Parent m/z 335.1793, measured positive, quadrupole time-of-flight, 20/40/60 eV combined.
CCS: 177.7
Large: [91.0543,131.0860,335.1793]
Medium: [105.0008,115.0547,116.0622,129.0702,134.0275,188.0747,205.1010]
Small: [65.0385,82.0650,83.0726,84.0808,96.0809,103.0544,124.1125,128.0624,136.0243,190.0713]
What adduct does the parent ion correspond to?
[M+H]+
Best-fit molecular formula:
C18H26N2O2S
What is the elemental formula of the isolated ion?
C18H27N2O2S+
Top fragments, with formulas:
134.0275 C4H8NO2S+; 131.0860 C10H11+; 91.0543 C7H7+
What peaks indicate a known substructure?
91.0543 = benzyl/tropylium, 84.0808 = tetrahydropyridinium (piperidine type)
Total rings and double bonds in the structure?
7
List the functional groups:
secondary amine; sulfonamide; benzene ring; piperidine
Title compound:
1-(cyclopropanesulfonyl)-N-(3-phenylcyclobutyl)piperidin-4-amine
Identify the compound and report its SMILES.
O=S(=O)(C1CC1)N1CCC(NC2CC(c3ccccc3)C2)CC1
